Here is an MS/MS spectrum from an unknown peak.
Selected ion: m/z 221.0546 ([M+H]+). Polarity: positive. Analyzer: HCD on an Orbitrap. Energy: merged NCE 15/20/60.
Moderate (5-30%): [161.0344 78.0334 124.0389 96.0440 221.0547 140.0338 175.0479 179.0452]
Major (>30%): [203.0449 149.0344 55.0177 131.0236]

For [M+H]+ the neutral molecule weighs 221.0546 - 1.0073 = 220.0473.
5 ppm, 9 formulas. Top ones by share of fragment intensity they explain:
C5H9ClN6O2 -1.0 ppm, 71%
C8H10F2N2OS -3.9 ppm, 52%
C10H8N2O4 -4.9 ppm, 98%
Going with C10H8N2O4 here - most fragments fit it, -4.9 ppm off, RDBE 8.
Diagnostic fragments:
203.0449 C10H7N2O3+, loss of water (H2O)
161.0344 C8H5N2O2+, loss of acetic acid (C2H4O2)
149.0344 C7H5N2O2+, loss of C3H4O2
131.0236 C7H3N2O+, loss of C3H6O3
78.0334 C5H4N+, loss of C5H5NO4
55.0177 C3H3O+, loss of C7H6N2O3
Interpreted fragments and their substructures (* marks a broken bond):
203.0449 *C(=O)CCN1C(=O)c2cccnc2C1=O
161.0344 *CN1C(=O)c2cccnc2C1=O
149.0344 *N1C(=O)c2cccnc2C1=O
78.0334 *c1cccnc1*
Identified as O=C(O)CCN1C(=O)c2cccnc2C1=O (molecular formula C10H8N2O4).
